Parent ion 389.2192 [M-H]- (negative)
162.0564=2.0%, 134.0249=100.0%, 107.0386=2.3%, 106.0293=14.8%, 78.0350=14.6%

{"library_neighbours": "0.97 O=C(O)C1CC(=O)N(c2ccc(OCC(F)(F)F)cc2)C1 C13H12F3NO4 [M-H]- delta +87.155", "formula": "C20H30N4O4", "groups": "amide; methoxy; tertiary amine; benzene ring; piperazine; morpholine", "name": "N-(4-methoxyphenyl)-2-{4-[2-(morpholin-4-yl)acetyl]piperazin-1-yl}propanamide", "smiles": "COc1ccc(NC(=O)C(C)N2CCN(C(=O)CN3CCOCC3)CC2)cc1", "instrument": "Bruker timsTOF Pro 2", "collision_energy": "60 eV", "ccs": "198.1"}
